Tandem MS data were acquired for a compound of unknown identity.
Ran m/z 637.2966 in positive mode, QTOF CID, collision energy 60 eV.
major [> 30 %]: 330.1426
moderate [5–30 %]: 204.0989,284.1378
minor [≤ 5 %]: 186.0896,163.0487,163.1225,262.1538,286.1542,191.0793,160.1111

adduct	[2M+Na]+
formula	C15H21N3O4
rdbe	7
groups	carboxylic acid, amide, tertiary amine, pyrrolidine
name	1-{[(5-methyl-1,2-oxazol-3-yl)carbamoyl]methyl}-octahydro-1H-indole-2-carboxylic acid
smiles	Cc1cc(NC(=O)CN2C(C(=O)O)CC3CCCCC32)no1
